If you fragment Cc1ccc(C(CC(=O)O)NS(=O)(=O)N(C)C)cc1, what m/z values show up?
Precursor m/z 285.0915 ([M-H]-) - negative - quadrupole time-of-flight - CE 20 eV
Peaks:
DOMINANT: 198.0237 [C8H8NO3S-], 240.0340 [C10H10NO4S-] | INTERMEDIATE: 123.0230 [C2H7N2O2S-] | MINOR: 285.0914 [C12H17N2O4S-]
Ion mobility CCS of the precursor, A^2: 165.7
